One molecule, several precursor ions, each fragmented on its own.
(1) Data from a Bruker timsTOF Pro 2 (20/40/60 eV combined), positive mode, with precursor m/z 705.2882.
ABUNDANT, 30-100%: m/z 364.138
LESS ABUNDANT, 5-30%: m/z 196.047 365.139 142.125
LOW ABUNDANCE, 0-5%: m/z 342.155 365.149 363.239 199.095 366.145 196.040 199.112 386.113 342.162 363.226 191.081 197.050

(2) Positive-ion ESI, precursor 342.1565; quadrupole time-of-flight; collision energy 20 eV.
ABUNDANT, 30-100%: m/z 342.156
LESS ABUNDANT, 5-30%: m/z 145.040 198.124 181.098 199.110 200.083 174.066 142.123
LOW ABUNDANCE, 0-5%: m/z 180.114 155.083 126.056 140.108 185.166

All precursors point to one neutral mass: 341.1495 from 705.2882 as [2M+Na]+, 341.1492 from 342.1565 as [M+H]+.
- What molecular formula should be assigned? C17H19N5O3
- Product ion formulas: from the [M+H]+ precursor, 200.083 C11H10N3O+, 198.124 C9H16N3O2+, 181.098 C9H13N2O2+, 174.066 C9H8N3O+, 145.040 C8H5N2O+
- Predicted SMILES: CNC(=O)C1CC(=O)N(C2CN(C(=O)c3c[nH]c4cccnc34)C2)C1
- What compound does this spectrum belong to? N-methyl-5-oxo-1-(1-{1H-pyrrolo[3,2-b]pyridine-3-carbonyl}azetidin-3-yl)pyrrolidine-3-carboxamide
